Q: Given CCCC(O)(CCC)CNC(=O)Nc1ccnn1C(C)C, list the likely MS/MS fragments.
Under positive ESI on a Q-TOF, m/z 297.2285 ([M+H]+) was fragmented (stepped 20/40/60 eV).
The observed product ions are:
84.056=30.7 110.035=100.0 127.062=35.7 128.144=37.8 146.154=8.3 152.082=56.8 237.171=10.8 297.229=21.2
Ion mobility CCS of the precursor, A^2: 177.4
